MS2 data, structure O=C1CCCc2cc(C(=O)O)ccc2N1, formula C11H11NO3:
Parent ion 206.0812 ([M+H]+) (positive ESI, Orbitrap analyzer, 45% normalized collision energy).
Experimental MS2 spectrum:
144.0805:100[C10H10N+] 143.0727:55[C10H9N+] 150.0547:48[C8H8NO2+] 188.0704:40[C11H10NO2+] 145.0645:26[C10H9O+] 117.0696:23[C9H9+] 170.0598:15[C11H8NO+] 106.0648:15[C7H8N+] 118.0648:14[C8H8N+] 160.0754:13[C10H10NO+] 142.0649:10[C10H8N+] 115.0540:9[C9H7+] 153.0570:9 132.0804:5[C9H10N+] 127.0540:4[C10H7+] 117.0572:4[C8H7N+] 144.0444:3[C9H6NO+]
